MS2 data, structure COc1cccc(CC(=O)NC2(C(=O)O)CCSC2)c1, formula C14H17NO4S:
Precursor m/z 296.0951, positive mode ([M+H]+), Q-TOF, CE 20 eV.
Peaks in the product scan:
msms = {102.037: 19, 121.065: 61, 131.016: 25, 148.043: 100, 150.040: 6, 250.090: 9, 296.095: 5}
CCS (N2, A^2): 163.3
